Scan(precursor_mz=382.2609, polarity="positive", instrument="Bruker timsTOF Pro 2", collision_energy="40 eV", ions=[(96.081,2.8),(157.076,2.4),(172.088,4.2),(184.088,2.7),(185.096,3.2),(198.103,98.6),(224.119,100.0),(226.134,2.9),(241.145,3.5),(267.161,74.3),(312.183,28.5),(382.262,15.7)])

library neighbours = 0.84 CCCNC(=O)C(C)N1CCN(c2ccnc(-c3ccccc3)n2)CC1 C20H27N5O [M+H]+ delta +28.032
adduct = [M+H]+
formula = C22H31N5O
smiles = CCC(C)(C)NC(=O)C(C)N1CCN(c2ccnc(-c3ccccc3)n2)CC1
